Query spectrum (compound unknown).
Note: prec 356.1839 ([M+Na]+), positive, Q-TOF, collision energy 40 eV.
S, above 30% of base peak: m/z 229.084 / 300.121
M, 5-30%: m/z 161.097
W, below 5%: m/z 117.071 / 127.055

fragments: 300.121 C15H19NNaO4+, 229.084 C12H14NaO3+, 161.097 C11H13O+, 117.071 C9H9+
neutral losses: C4H8 (butene) to 300.121
formula: C19H27NO4
rdbe: 7
groups: ester; amide; benzene ring
smiles: CN(CC(=O)OC(C)(C)C)C(=O)C1(c2ccccc2)CCOCC1
